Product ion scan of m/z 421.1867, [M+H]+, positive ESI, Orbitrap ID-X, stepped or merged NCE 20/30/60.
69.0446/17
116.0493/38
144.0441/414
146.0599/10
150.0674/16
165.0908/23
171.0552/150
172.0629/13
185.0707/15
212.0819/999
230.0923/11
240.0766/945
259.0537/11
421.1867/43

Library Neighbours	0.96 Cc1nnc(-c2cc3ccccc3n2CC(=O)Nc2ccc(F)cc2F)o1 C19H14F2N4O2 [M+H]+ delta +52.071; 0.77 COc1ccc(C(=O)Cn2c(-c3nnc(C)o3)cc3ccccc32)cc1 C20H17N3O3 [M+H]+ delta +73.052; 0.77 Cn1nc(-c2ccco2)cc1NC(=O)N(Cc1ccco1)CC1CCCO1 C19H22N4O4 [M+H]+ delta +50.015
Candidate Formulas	C20H28ClF3N2O2 (+0.7 ppm), C23H24N4O4 (-0.8 ppm), C16H35ClFN2O3PS (+3.7 ppm); 73 CHNOPSFCl formulas within 5 ppm
Formula	C23H24N4O4
Precursor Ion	C23H25N4O4+
Fragments	240.0766 C13H10N3O2+, 212.0819 C12H10N3O+, 144.0441 C9H6NO+
Groups	amide, methoxy, benzene ring, indole
Smiles	COc1ccc(CCNC(=O)Cn2c(-c3nnc(C)o3)cc3ccccc32)cc1OC
